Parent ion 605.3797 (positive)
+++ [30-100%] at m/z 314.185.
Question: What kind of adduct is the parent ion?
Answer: [2M+Na]+
Question: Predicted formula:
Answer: C16H25N3O2
Question: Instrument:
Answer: Bruker timsTOF Pro 2
Question: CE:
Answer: 20 eV
Question: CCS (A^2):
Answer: 240.1
